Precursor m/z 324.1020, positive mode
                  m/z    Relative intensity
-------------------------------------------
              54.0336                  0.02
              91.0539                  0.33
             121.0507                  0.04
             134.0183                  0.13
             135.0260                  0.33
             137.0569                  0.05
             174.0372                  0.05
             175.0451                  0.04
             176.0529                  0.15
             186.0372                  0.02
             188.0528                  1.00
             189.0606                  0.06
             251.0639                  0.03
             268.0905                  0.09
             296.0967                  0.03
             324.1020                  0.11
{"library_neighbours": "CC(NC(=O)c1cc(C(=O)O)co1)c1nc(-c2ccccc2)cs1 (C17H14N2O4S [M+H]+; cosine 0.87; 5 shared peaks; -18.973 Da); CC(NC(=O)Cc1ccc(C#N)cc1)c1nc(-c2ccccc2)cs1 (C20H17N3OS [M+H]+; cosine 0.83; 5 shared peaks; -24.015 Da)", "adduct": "[M+H]+", "neutral_mass": "323.0953", "candidate_formulas": "C14H23ClFNS2 (+0.9 ppm), C15H13N7S (-1.8 ppm), C14H17N3O4S (+2.3 ppm); 34 CHNOPSFCl formulas within 5 ppm", "formula": "C15H13N7S", "groups": "benzene ring; thiazole", "smiles": "c1ccc(-c2csc(CCNc3ccc4nnnn4n3)n2)cc1", "instrument": "Orbitrap ID-X", "collision_energy": "merged NCE 15/20/60"}
